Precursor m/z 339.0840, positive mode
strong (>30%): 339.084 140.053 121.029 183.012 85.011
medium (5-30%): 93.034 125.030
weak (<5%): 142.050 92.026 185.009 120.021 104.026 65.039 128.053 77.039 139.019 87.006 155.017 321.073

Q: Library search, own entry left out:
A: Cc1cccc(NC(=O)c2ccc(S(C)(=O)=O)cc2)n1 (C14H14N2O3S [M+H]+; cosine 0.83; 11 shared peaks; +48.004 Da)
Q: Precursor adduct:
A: [M+H]+
Q: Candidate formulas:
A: C7H20ClFN6O2S2 (+1.6 ppm), C12H11FN6O5 (-2.3 ppm), C15H18N2O3S2 (+2.5 ppm); 107 CHNOPSFCl formulas within 10 ppm
Q: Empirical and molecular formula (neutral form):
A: C15H18N2O3S2
Q: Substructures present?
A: amide; sulfone; benzene ring; thiazole
Q: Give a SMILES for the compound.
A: CCc1nc(CCNC(=O)c2ccc(S(C)(=O)=O)cc2)cs1
Q: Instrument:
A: Bruker timsTOF Pro 2
Q: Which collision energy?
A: stepped 20/40/60 eV
Q: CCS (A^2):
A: 185.0
